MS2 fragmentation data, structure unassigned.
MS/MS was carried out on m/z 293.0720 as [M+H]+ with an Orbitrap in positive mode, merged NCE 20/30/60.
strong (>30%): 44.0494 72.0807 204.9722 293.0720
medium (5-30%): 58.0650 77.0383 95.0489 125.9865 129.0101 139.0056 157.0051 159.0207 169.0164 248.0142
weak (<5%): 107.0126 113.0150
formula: C11H17ClN2O3S
groups: methoxy; secondary amine; sulfonamide; benzene ring; aryl chloride
smiles: CCNCCNS(=O)(=O)c1ccc(OC)c(Cl)c1
